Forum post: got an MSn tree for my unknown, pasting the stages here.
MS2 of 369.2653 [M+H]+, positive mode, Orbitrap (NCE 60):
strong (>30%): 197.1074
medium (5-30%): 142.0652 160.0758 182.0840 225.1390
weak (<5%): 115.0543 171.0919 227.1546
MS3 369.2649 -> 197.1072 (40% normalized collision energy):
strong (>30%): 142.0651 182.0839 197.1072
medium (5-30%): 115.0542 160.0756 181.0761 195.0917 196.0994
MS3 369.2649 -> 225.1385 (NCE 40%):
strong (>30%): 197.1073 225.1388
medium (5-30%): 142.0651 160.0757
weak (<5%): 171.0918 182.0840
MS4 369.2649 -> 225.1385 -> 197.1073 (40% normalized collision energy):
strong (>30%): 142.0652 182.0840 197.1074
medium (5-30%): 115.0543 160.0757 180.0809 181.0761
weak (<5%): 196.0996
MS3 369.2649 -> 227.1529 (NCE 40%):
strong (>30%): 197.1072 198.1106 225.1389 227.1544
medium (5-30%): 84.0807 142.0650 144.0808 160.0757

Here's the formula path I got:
C22H33N4O+ -(C9H20N2O)-> C13H13N2+
C22H33N4O+ -(C7H16N2O)-> C15H17N2+ -(C2H4)-> C13H13N2+
C22H33N4O+ -(C7H14N2O)-> C15H19N2+
FORMULA: C22H32N4O
SMILES: c1ccc2nc(N3CCCCC3)c(CNCC(O)CN3CCCC3)cc2c1
